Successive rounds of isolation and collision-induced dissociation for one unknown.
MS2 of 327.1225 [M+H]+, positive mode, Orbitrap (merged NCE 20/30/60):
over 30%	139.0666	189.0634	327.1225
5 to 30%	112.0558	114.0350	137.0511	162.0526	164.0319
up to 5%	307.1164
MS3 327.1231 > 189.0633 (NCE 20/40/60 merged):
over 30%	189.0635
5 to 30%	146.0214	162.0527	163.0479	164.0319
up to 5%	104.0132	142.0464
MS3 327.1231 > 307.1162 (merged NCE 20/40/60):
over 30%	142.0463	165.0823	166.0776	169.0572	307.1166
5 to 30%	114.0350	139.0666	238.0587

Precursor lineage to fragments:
C15H15F4N4+ -(C7H7FN2)-> C8H8F3N2+
C15H15F4N4+ -(FH)-> C15H14F3N4+
{"formula": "C15H14F4N4", "name": "1-(5-fluoropyridin-2-yl)-4-[5-(trifluoromethyl)pyridin-2-yl]piperazine", "smiles": "Fc1ccc(N2CCN(c3ccc(C(F)(F)F)cn3)CC2)nc1"}
